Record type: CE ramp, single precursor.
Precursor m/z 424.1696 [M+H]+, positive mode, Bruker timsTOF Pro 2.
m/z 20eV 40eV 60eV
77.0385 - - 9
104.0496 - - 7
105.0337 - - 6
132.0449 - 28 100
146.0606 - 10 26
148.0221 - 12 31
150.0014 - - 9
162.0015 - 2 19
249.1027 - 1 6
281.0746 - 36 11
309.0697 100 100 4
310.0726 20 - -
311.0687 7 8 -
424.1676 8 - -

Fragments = 309.0697 C17H13N2O2S+, 281.0746 C16H13N2OS+, 162.0015 C8H4NOS+
Formula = C23H25N3O3S
Smiles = Cc1ccc(-n2c(SCC(=O)N3CC(C)OC(C)C3)nc3ccccc3c2=O)cc1
